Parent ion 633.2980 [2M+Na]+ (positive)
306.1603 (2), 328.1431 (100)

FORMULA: C16H20FN3O2
INSTRUMENT: Bruker timsTOF Pro 2
COLLISION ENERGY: stepped 20/40/60 eV
CCS: 232.2
